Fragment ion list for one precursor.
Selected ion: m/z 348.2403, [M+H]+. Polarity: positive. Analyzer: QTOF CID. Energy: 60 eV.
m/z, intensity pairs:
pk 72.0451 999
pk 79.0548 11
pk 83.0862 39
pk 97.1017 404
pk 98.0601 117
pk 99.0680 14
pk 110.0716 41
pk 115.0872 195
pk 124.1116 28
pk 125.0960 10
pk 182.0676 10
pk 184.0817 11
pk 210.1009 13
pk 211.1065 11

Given [M+H]+, one obtains M = 348.2403 - 1.0073 = 347.2330 Da.
Within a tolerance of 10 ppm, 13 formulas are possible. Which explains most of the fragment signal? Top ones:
C15H30FN5O3 -0.7 ppm, 98%
C16H34N3O3P -2.2 ppm, 99%
C18H29N5O2 +2.6 ppm, 99%
Tie-break: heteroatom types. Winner C18H29N5O2 (+2.6 ppm, RDBE 7); runner-up C16H34N3O3P needs more element kinds.
Fragments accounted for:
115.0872 C5H11N2O+, loss of C13H19N3O
110.0716 C5H8N3+, loss of C13H22N2O2
98.0601 C5H8NO+, loss of C13H22N4O
97.1017 C7H13+, loss of C11H17N5O2
72.0451 C3H6NO+, loss of C15H24N4O
Matched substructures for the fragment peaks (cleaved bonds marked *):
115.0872 *CCNC(=O)C(C)N*
110.0716 *n1cnnc1C1CC1
98.0601 *CCNC(=O)C(*)C
97.1017 *CC1CCCCC1
It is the C18H29N5O2 compound drawn as CC(NC(=O)CC1CCCCC1)C(=O)NCCn1cnnc1C1CC1.
